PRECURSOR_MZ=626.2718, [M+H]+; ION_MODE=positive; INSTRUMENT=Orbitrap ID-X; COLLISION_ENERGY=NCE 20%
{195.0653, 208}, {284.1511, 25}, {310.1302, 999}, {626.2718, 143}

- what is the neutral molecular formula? C33H35N7O6
- Equivalents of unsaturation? 20
- Best-matching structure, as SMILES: C=CC(=O)Nc1cc(Nc2ncc(C(=O)Nc3cc(NC(=O)c4cc(OC)c(OC)c(OC)c4)ccc3C)c(NC)n2)ccc1C
- Name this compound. CHMFL-BMX-078
